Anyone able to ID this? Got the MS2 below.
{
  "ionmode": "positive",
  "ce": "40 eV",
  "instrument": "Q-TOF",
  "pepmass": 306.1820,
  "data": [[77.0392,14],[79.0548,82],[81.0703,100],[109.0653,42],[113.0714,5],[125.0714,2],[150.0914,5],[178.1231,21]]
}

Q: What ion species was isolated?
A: [M+H]+
Q: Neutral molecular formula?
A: C16H23N3O3
Q: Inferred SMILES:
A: CCn1cc(OC2COCC2NC(=O)C(C)=C2CCC2)cn1
